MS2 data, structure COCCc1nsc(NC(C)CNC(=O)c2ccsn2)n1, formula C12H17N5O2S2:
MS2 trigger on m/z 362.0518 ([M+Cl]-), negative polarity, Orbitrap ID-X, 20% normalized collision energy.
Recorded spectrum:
83.9908 17 C3H2NS-
278.1064 44
316.0623 17
326.0750 100
